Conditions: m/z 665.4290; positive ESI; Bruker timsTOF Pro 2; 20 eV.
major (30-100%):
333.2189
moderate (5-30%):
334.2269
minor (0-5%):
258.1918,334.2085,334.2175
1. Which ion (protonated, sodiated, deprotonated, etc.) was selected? [2M+H]+
2. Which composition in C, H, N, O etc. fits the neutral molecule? C19H28N2O3
3. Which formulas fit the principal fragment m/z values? 333.2189 C19H29N2O3+
